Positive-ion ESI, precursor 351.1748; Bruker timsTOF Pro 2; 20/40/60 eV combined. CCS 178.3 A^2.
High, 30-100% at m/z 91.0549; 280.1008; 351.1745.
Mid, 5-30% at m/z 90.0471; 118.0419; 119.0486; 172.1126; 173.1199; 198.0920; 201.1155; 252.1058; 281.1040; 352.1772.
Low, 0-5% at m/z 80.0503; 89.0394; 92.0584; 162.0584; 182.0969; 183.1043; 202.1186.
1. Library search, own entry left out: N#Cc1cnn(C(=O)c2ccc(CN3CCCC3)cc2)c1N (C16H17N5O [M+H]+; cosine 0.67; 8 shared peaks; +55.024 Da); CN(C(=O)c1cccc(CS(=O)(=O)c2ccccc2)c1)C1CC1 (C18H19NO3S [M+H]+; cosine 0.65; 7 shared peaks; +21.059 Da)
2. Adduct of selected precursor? [M+H]+
3. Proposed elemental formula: C18H26N2O3S
4. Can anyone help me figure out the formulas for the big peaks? 280.1008 C14H18NO3S+, 201.1155 C13H15NO+, 91.0549 C7H7+
5. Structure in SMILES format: CS(=O)(=O)C1CCCN(C(=O)c2ccc(CN3CCCC3)cc2)C1
